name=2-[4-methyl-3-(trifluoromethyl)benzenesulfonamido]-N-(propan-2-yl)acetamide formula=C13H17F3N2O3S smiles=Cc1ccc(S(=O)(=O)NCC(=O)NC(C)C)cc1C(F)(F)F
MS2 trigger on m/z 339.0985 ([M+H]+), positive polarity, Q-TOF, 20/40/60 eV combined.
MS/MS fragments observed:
70.0652 5 C4H8N+
98.0607 7 C5H8NO+
99.0920 16 C5H11N2+
109.0453 45
119.0296 8 C8H4F+
139.0356 7 C8H5F2+
159.0422 100 C8H6F3+
184.1124 16
187.0480 21
207.0091 21 C8H6F3OS+
209.1291 4
223.0039 33 C8H6F3O2S+
252.0303 45 C9H9F3NO2S+
297.0517 10 C10H12F3N2O3S+
339.0990 27 C13H18F3N2O3S+
CCS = 177.3
